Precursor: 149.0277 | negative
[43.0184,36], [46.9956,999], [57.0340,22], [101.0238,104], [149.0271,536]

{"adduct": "[M-H]-", "formula": "C5H10O3S", "fragments": "101.0238 C4H5O3-, 46.9956 CH3S-, 43.0184 C2H3O-", "class": "Lipids and lipid-like molecules > Fatty Acyls", "np_class": "Fatty acids / Fatty Acids and Conjugates", "smiles": "C(CC(O)C(=O)O)SC", "name": "2-Hydroxy-4-(methylthio)butyric acid", "reported_from": "Arabidopsis thaliana", "instrument": "Orbitrap ID-X", "collision_energy": "NCE 20%"}
